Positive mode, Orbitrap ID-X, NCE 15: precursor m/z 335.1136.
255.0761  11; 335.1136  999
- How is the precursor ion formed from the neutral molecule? [M+H]+
- neutral_monoisotopic_mass: 334.1066
- Molecular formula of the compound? C18H14N4O3
- Structure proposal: O=C(Nc1cccc(-c2ccc3c(c2)OCCO3)n1)c1cnccn1
